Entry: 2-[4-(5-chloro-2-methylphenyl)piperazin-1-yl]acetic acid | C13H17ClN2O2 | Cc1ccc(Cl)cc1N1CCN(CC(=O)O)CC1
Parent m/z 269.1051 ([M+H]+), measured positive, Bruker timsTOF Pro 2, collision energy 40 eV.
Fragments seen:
117.058=28
118.066=46
132.082=40
133.090=45
152.028=29
168.059=100
180.059=54
208.078=83
